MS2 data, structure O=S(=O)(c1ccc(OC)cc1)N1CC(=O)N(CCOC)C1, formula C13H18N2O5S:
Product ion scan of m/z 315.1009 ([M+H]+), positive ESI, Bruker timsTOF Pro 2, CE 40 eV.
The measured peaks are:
DOMINANT [30-100%]: 77.039 [C6H5+] 92.026 [C6H4O+] 107.050 [C7H7O+] 123.045 171.011 [C7H7O3S+]
INTERMEDIATE [5-30%]: 79.055 [C6H7+] 88.077 [C4H10NO+] 135.056
Ion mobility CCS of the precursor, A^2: 169.3
